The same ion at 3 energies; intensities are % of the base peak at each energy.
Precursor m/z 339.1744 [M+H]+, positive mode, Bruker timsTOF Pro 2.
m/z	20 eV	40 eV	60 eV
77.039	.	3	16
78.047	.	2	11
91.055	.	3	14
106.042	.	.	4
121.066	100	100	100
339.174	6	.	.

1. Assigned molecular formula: C17H26N2O3S
2. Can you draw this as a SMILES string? COc1ccc(CN2CCCN(S(=O)(=O)CC3CC3)CC2)cc1
3. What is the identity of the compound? 1-cyclopropylmethanesulfonyl-4-[(4-methoxyphenyl)methyl]-1,4-diazepane
